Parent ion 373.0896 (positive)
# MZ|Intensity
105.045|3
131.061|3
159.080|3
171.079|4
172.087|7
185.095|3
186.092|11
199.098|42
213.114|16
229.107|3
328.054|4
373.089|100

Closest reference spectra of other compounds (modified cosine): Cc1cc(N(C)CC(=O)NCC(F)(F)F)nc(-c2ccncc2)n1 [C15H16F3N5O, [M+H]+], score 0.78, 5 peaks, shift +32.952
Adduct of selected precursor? [M+H]+
Formula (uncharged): C18H17ClN4OS
Q: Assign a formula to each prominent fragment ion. 213.114 C12H13N4+, 199.098 C11H11N4+, 172.087 C10H10N3+
2D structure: Cc1cc(N2CCOC(c3ccc(Cl)s3)C2)nc(-c2ccncc2)n1
Instrument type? Bruker timsTOF Pro 2
Which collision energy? 40 eV
CCS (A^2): 193.8
